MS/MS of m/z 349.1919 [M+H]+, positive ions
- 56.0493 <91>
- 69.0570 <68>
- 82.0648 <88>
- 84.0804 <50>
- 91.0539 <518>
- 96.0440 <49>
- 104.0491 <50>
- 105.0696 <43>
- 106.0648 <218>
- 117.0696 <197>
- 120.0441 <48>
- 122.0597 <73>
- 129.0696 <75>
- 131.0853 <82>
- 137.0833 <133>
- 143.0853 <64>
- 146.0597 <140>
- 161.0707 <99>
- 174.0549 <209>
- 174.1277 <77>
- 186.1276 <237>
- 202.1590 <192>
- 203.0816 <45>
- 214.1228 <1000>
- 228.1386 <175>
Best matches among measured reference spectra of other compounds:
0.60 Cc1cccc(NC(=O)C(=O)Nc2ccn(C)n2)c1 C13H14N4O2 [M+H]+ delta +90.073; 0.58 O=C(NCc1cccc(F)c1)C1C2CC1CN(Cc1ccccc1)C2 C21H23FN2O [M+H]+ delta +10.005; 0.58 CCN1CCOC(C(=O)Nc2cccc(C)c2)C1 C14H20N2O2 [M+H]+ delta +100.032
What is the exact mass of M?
348.1838
Formulas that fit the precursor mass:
C15H29F4O2P (+1.4 ppm), C22H24N2O2 (+2.4 ppm), C14H25F5N2O2 (+2.9 ppm); 23 CHNOPSFCl formulas within 5 ppm
Elemental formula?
C22H24N2O2
Assigned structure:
O=C1CC(N2CCC(Cc3ccccc3)CC2)C(=O)N1c1ccccc1
Instrument:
Orbitrap ID-X
Energy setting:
60% (normalized)
